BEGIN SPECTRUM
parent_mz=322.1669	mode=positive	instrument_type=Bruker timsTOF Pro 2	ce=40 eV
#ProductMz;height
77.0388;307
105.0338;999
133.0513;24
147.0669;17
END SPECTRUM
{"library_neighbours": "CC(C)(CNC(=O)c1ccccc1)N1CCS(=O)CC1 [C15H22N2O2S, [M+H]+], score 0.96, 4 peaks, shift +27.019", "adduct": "[M+H]+", "neutral_mass": "321.1590", "candidate_formulas": "C10H21ClFN9 (+1.2 ppm), C18H19N5O (+2.1 ppm), C7H22ClF2N9O (-2.4 ppm), C15H25F2NO2S (+6.9 ppm); 26 CHNOPSFCl formulas within 10 ppm", "formula": "C18H19N5O", "fragments": "105.0338 C7H5O+, 77.0388 C6H5+", "smiles": "N#Cc1nccnc1N1CCCC(CNC(=O)c2ccccc2)C1", "name": "N-{[1-(3-cyanopyrazin-2-yl)piperidin-3-yl]methyl}benzamide"}
